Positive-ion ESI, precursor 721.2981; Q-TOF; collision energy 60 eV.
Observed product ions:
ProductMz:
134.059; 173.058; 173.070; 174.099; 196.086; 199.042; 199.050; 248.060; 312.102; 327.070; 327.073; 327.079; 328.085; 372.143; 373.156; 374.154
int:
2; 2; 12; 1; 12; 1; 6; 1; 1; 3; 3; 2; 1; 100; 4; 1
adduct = [2M+Na]+
neutral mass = 349.1539
formula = C19H19N5O2
fragments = 372.143 C19H19N5NaO2+
smiles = CC(=O)Nc1ccc(NC(=O)Nc2nn(-c3ccccc3)cc2C)cc1
